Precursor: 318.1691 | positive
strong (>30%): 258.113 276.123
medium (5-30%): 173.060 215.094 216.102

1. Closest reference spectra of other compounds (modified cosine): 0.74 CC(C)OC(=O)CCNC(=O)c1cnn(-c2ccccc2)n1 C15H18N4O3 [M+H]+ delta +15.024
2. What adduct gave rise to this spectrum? [M+H]+
3. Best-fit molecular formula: C18H23NO4
4. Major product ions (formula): 276.123 C15H18NO4+; 258.113 C15H16NO3+; 216.102 C13H14NO2+; 215.094 C13H13NO2+; 173.060 C11H9O2+
5. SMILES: CC(=O)C1=C(O)C(=O)N(CCCOC(C)C)C1c1ccccc1
6. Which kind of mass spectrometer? Orbitrap ID-X
7. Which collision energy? 20% (normalized)
